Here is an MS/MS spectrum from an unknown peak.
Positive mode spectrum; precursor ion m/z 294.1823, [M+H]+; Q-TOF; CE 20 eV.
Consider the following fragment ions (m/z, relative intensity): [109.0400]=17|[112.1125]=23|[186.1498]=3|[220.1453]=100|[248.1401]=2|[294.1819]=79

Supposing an [M+H]+ ion, M works out to 294.1823 - 1.0073 = 293.1750 Da.
14 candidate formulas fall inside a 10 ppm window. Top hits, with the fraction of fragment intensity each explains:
C15H23N3O3 +3.7 ppm, 100%
C10H24ClN7O +6.6 ppm, 86%
C9H24N7O2P +7.2 ppm, 86%
C10H21F2N7O -8.7 ppm, 85%
C8H20FN9O2 +9.0 ppm, 86%
Since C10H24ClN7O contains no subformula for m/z 186.1498, and C15H23N3O3 yields C10H20NO2+, the latter is preferred.
Most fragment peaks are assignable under C15H23N3O3, so it is kept (+3.7 ppm, RDBE 6).
The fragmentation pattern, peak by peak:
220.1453 C12H18N3O+, loss of C3H6O2
186.1498 C10H20NO2+, loss of C5H4N2O
112.1125 C7H14N+, loss of C8H10N2O3
109.0400 C5H5N2O+, loss of C10H19NO2
Structural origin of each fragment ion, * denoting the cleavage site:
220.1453 *C1(C(C)C)CCN(C(=O)c2cc(C)n[nH]2)C1
186.1498 *N1CCC(C(=O)OCC)(C(C)C)C1
112.1125 *N1CCC(*)(C(C)C)C1
109.0400 *C(=O)c1cc(C)n[nH]1
Output: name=ethyl 1-(3-methyl-1H-pyrazole-5-carbonyl)-3-(propan-2-yl)pyrrolidine-3-carboxylate; formula=C15H23N3O3; smiles=CCOC(=O)C1(C(C)C)CCN(C(=O)c2cc(C)n[nH]2)C1
Isomers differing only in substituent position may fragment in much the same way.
